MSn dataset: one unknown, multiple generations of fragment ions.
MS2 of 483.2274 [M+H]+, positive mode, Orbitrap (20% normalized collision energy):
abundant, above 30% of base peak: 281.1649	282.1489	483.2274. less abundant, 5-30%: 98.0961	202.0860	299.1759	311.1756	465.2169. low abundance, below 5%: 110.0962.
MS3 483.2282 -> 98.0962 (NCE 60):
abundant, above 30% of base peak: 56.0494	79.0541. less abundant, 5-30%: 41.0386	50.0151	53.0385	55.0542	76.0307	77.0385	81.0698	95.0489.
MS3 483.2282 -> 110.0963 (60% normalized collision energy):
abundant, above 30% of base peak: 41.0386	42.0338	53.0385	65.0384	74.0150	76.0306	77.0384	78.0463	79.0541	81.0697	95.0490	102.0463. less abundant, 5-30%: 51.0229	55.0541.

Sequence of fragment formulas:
C30H31N2O4+ -(C24H19NO4)-> C6H12N+
C30H31N2O4+ -(C23H19NO4)-> C7H12N+
formula: C30H30N2O4
smiles: c12ccccc1ccc(OCC(=O)NC1CCCCC1NC(=O)COc1ccc3ccccc3c1)c2
name: 2-(2-naphthyloxy)-N-(2-{[(2-naphthyloxy)acetyl]amino}cyclohexyl)acetamide
